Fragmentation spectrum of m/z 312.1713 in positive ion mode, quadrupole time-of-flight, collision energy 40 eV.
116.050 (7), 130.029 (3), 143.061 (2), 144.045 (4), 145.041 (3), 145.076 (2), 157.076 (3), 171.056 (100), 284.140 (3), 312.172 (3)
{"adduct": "[M+H]+", "neutral_mass": "311.1634", "candidate_formulas": "C18H21N3O2 (+2.1 ppm), C17H26ClNO2 (-3.8 ppm), C12H26ClN3O4 (+9.1 ppm); 26 CHNOPSFCl formulas within 10 ppm", "formula": "C18H21N3O2", "fragments": "171.056 C10H7N2O+", "smiles": "CC1CN(C(=O)c2ccnn2-c2ccccc2)CC2(CCC2)O1", "name": "6-methyl-8-(1-phenyl-1H-pyrazole-5-carbonyl)-5-oxa-8-azaspiro[3.5]nonane"}
